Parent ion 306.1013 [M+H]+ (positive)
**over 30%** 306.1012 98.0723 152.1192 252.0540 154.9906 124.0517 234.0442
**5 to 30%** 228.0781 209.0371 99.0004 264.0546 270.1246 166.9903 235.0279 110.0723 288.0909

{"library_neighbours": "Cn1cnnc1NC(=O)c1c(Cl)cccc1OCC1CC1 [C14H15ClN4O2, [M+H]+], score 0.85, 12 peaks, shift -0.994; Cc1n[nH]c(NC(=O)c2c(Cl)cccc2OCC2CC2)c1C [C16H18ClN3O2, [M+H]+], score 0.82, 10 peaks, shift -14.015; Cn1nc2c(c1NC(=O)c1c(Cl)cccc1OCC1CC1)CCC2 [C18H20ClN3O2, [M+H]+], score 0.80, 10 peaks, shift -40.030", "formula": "C15H16ClN3O2", "fragments": "252.0540 C11H11ClN3O2+, 234.0442 C11H9ClN3O+, 209.0371 C11H10ClO2+, 154.9906 C7H4ClO2+, 98.0723 C4H8N3+", "rdbe": "9", "groups": "amide, benzene ring, imidazole, aryl chloride", "smiles": "Cn1ccnc1NC(=O)c1c(Cl)cccc1OCC1CC1", "instrument": "Bruker timsTOF Pro 2", "collision_energy": "20/40/60 eV combined", "ccs": "168.3"}
